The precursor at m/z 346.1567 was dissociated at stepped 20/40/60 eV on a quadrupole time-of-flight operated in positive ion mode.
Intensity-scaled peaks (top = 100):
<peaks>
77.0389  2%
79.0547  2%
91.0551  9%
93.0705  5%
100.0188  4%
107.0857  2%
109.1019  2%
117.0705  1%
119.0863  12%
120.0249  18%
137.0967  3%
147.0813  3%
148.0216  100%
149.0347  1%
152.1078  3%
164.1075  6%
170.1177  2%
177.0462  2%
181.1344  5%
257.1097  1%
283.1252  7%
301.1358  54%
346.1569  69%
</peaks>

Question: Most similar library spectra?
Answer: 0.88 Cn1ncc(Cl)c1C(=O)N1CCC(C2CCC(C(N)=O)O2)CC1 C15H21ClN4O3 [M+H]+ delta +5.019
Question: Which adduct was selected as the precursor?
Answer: [M+H]+
Question: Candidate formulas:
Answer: C13H23F4N3OS (-1.1 ppm), C18H20FN3O3 (+1.6 ppm), C10H25ClFN7OS (-5.7 ppm), C15H21F6NO (-9.6 ppm); 59 CHNOPSFCl formulas within 10 ppm
Question: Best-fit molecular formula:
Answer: C18H20FN3O3
Question: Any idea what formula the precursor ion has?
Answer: C18H21FN3O3+
Question: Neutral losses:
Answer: CH3NO (formamide (or NH3 + CO)) to 301.1358
Question: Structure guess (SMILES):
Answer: N#Cc1cc(C(=O)N2CCC(C3CCC(C(N)=O)O3)CC2)ccc1F
